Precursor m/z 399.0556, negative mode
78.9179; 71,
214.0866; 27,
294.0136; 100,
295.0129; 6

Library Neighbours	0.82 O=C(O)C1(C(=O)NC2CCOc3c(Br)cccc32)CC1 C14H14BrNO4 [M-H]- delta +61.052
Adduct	[M+HCOO]-
Formula	C15H19BrN2O3
Smiles	Cc1cc(Br)cc(C(=O)N2CCCC(O)(CC(N)=O)C2)c1
Instrument	Bruker timsTOF Pro 2
Collision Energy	40 eV
Ccs	182.0
